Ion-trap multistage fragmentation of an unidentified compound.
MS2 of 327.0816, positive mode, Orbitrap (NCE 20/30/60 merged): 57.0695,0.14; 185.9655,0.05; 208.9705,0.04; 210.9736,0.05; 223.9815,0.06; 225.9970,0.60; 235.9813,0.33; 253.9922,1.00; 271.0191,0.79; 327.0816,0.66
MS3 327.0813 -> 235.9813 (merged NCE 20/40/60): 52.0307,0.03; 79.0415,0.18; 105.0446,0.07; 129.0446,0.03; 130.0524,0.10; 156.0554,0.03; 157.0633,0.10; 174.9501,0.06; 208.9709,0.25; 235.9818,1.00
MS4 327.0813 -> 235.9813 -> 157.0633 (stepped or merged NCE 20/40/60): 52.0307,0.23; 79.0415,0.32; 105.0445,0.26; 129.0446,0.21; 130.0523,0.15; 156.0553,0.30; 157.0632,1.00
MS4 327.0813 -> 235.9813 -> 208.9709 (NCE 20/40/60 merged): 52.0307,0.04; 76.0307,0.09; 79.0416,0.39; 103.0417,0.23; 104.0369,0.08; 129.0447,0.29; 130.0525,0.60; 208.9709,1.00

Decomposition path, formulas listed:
C13H20BrN4O+ -(C4H13NO)-> C9H7BrN3+ -(Br)-> C9H7N3+
C13H20BrN4O+ -(C4H13NO)-> C9H7BrN3+ -(CHN)-> C8H6BrN2+
Ionized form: [M+H]+. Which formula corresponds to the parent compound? C13H19BrN4O. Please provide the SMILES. CC(C)(C)NC(=O)C1CCN(c2ncc(Br)cn2)C1. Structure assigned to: 1-(5-bromopyrimidin-2-yl)-N-tert-butylpyrrolidine-3-carboxamide.
